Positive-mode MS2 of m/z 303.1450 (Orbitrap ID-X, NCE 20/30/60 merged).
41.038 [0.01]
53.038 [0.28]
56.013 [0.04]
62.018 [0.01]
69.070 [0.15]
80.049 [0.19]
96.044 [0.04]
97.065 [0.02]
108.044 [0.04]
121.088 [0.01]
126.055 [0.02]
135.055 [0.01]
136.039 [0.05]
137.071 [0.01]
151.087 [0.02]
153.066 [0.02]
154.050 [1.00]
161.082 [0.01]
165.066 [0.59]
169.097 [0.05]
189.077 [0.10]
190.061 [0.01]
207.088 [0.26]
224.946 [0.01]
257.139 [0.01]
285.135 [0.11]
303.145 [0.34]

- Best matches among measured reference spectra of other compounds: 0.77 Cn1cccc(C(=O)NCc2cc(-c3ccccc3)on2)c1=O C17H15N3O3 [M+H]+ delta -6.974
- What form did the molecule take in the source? [M+H]+
- Neutral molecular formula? C15H18N4O3
- Give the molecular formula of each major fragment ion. 207.088 C9H11N4O2+; 165.066 C8H9N2O2+; 53.038 C4H5+
- Functional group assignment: amide
- What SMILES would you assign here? O=C(NCc1noc(C2CCCC2)n1)c1coc(C2CC2)n1
- What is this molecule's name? N-[(5-cyclopentyl-1,2,4-oxadiazol-3-yl)methyl]-2-cyclopropyl-1,3-oxazole-4-carboxamide
